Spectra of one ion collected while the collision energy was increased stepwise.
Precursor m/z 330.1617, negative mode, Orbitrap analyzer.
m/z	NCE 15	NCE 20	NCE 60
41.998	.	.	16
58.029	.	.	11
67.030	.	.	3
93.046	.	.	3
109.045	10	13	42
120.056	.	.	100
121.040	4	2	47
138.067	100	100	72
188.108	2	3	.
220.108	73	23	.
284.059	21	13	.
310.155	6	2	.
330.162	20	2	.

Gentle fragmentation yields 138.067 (C6H8N3O-) as the main ion, while stronger fragmentation makes 120.056 (C6H6N3-) the main ion.
ADDUCT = [M-H]-
FRAGMENTS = 220.108 C11H14N3O2-; 138.067 C6H8N3O-; 121.040 C6H5N2O-; 120.056 C6H6N3-; 109.045 C7H6F-; 58.029 C2H4NO-; 41.998 CNO-
FORMULA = C18H22FN3O2
SMILES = O=C(CCc1cnc[nH]1)N1CCC(O)(Cc2ccccc2F)CC1
